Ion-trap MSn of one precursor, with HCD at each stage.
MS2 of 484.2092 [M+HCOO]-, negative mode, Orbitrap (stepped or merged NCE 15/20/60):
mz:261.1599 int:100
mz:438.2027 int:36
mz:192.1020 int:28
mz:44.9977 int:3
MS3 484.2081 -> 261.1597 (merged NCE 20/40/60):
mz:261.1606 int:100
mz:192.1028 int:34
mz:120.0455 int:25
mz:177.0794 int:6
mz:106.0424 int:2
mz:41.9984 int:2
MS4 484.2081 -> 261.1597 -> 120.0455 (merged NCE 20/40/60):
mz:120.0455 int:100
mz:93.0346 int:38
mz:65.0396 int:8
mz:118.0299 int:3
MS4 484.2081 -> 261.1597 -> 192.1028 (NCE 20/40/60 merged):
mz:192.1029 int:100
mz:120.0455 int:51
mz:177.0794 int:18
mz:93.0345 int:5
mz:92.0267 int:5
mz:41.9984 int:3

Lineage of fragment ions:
C25H30N3O7- -(C10H9NO5)-> C15H21N2O2- -(C8H15NO)-> C7H6NO-
C25H30N3O7- -(C10H9NO5)-> C15H21N2O2- -(C4H7N)-> C11H14NO2-
Which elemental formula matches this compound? C24H29N3O5
Name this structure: N1-(2,3-DIHYDRO-1,4-BENZODIOXIN-6-YL)-N3-[(3-METHOXYPHENYL)METHYL]-3-METHYLPIPERIDINE-1,3-DICARBOXAMIDE
What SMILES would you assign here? C1COc2cc(NC(=O)N3CCCC(C)(C(=O)NCc4cccc(OC)c4)C3)ccc2O1
